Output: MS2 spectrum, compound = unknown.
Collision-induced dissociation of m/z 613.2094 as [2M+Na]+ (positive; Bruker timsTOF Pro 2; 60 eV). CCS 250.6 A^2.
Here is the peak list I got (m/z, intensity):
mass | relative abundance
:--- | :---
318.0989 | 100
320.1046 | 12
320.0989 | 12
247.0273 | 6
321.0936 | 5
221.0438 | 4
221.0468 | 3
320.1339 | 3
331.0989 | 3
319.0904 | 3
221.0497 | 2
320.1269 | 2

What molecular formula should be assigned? C14H18ClN3O2. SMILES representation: O=C(NCCNC(=O)c1ccc(Cl)cc1)NCC1CC1. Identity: 4-chloro-N-(2-{[(cyclopropylmethyl)carbamoyl]amino}ethyl)benzamide.
